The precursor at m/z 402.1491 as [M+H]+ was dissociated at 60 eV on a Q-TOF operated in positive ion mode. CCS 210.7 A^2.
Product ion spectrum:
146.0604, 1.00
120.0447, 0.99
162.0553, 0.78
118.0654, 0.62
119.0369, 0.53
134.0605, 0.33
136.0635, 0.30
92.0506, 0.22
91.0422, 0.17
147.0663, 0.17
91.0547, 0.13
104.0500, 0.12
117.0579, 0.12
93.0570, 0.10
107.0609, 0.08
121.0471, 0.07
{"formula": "C20H23N3O4S", "smiles": "O=C1CCc2cc(S(=O)(=O)Nc3ccc(C(=O)NC(C)(C)C)cc3)ccc2N1"}
